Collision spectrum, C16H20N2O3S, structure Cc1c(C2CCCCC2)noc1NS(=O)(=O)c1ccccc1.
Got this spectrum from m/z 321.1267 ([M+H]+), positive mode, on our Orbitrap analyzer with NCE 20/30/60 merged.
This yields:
medium (5-30%) | 55.054 [C4H7+]	67.054 [C5H7+]	82.028 [C4H4NO+]	91.054	95.049	95.085	97.039 [C4H5N2O+]	112.063 [C5H8N2O+]	112.112	125.071 [C6H9N2O+]	136.112 [C9H14N+]	141.000 [C6H5O2S+]	164.107 [C10H14NO+]
strong (>30%) | 83.085 [C6H11+]	180.126 [C10H16N2O+]	321.126 [C16H21N2O3S+]
